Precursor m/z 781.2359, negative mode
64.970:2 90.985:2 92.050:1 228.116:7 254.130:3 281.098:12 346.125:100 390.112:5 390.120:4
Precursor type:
[2M-H]-
Give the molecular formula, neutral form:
C18H21N3O5S
Formula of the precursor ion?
C36H41N6O10S2-
What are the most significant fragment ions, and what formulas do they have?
228.116 C13H14N3O-
Functional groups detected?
carboxylic acid; amide; sulfone; benzene ring; pyrazole
Canonical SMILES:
CCN(C(=O)c1ccc(-n2ncc(C(=O)O)c2C)cc1)C1CCS(=O)(=O)C1
Instrument:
Bruker timsTOF Pro 2
CE:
60 eV
Collision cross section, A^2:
275.3
